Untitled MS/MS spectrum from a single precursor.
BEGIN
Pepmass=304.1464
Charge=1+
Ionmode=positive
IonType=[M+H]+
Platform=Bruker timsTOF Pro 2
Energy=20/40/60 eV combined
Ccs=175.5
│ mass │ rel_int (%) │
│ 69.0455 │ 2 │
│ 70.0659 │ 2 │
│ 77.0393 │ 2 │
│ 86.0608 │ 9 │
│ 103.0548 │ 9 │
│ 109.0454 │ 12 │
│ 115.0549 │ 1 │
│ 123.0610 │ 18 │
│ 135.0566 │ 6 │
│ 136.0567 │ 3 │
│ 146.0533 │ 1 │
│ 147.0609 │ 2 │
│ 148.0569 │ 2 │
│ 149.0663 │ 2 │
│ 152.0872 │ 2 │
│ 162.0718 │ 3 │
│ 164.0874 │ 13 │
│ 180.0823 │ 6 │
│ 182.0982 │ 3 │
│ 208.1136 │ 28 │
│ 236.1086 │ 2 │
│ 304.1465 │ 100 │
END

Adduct [M+H]+ -> M = 304.1464 - 1.0073 = 303.1391 Da
Formula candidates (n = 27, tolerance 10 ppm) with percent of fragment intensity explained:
C13H19F2N3O3 -1.1 ppm, 77%
C7H20F2N7O2P +2.3 ppm, 80%
C16H18FN3O2 +2.7 ppm, 82%
C9H15F2N9O +7.8 ppm, 77%
C13H22FN3O2S -8.4 ppm, 76%
The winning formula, C16H18FN3O2, shows a +2.7 ppm deviation and RDBE 9.
Observed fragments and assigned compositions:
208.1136 C12H15FNO+, loss of C4H4N2O
164.0874 C10H11FN+, loss of C6H8N2O2
123.0610 C8H8F+, loss of C8H11N3O2
109.0454 C7H6F+, loss of C9H13N3O2; fluorobenzyl
86.0608 C4H8NO+, loss of C12H11FN2O
We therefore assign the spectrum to CC(C(=O)N1CCOC(c2ccc(F)cc2)C1)n1ccnc1, a compound of formula C16H18FN3O2.
Why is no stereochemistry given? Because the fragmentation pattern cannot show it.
